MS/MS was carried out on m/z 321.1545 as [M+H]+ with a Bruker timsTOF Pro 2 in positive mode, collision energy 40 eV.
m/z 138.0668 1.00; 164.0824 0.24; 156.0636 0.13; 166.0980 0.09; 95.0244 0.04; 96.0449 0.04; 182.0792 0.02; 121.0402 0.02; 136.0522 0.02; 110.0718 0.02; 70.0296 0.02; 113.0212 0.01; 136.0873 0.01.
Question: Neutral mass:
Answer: 320.1460
Question: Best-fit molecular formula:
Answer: C13H19F3N4O2
Question: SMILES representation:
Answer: CCOc1ccnc(N2CCN(CC(O)C(F)(F)F)CC2)n1
